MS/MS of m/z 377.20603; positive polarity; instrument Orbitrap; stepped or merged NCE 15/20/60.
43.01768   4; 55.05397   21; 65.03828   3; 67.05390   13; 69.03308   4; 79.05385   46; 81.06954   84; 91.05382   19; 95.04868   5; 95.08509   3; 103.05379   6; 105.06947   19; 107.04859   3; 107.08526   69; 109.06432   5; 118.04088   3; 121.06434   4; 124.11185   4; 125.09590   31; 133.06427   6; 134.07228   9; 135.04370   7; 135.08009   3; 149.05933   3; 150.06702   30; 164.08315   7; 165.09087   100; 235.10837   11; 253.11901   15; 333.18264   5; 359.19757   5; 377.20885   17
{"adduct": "[M+H]+", "candidate_formulas": "C20H28N2O5 (-2.8 ppm), C16H29F5N2S (+4.2 ppm), C16H24N8O3 (+4.3 ppm); 32 CHNOPSFCl formulas within 5 ppm", "formula": "C20H28N2O5", "smiles": "COc1ccc(CCNC(=O)C(=O)NC2CC3(COC(C)C3)C2)cc1OC"}
